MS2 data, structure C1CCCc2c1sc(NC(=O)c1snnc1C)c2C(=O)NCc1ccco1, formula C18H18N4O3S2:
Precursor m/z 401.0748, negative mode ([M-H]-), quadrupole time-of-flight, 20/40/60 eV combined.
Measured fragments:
70.996 <11> | 176.042 <3> "C9H8N2S-" | 205.044 <32> "C10H9N2OS-" | 233.076 <85> "C12H13N2OS-" | 250.036 <8> | 264.040 <2> | 301.065 <29> "C15H13N2O3S-" | 313.102 <9> | 401.074 <100> "C18H17N4O3S2-"
Ion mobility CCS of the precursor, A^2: 194.1
